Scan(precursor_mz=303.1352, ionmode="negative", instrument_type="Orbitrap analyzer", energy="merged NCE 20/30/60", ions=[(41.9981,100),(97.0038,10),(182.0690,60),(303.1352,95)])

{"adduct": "[M-H]-", "formula": "C16H20N2O4", "groups": "imide, methoxy, urea, benzene ring", "smiles": "COc1cccc(CC2NC(=O)N(C3CCOC3C)C2=O)c1"}
